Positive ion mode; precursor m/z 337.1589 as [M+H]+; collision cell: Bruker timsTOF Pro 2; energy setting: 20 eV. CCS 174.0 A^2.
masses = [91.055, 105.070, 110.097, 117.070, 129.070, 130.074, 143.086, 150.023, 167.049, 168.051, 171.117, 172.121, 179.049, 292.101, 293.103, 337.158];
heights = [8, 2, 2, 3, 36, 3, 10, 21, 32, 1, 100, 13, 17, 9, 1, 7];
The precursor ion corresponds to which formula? C17H25N2O3S+. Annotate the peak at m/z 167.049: C12H7O+. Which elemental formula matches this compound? C17H24N2O3S. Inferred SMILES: O=S(=O)(CC(=O)N1CC2CCCCC21c1ccccc1)N(C)C.
